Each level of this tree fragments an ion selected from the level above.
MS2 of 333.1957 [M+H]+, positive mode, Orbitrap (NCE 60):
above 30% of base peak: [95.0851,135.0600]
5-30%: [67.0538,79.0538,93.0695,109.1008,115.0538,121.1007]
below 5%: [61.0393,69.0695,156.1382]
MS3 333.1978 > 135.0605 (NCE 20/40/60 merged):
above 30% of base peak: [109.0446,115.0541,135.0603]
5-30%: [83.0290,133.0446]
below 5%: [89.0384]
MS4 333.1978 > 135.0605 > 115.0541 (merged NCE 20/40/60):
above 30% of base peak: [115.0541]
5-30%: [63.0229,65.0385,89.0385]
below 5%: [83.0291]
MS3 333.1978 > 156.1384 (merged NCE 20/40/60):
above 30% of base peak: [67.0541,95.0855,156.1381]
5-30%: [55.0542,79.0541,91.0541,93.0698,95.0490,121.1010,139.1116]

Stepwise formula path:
C19H26FN2O2+ -(C10H18N2O2)-> C9H8F+ -(FH)-> C9H7+
C19H26FN2O2+ -(C10H8FNO)-> C9H18NO+
Proposed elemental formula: C19H25FN2O2
Proposed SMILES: O=C(NC1CCc2c(F)cccc21)NC1CCCC12CCOCC2
